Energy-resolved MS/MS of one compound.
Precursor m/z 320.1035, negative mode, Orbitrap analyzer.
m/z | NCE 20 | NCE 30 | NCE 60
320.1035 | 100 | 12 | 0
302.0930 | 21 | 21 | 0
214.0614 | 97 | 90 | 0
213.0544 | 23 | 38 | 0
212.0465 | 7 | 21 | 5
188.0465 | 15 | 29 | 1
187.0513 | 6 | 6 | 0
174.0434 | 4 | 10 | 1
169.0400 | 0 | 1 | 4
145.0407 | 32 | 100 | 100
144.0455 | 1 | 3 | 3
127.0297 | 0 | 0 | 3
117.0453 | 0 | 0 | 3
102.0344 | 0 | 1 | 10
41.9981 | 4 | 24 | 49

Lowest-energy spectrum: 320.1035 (C18H14N3O3-) on top. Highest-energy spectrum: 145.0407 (C8H5N2O-) on top.
adduct	[M-H]-
fragments	302.0930 C18H12N3O2-, 214.0614 C11H8N3O2-, 213.0544 C11H7N3O2-, 212.0465 C11H6N3O2-, 188.0465 C9H6N3O2-, 145.0407 C8H5N2O-, 41.9981 CNO-
formula	C18H15N3O3
smiles	O=C(NC1COc2ccccc2C1)c1n[nH]c(=O)c2ccccc12
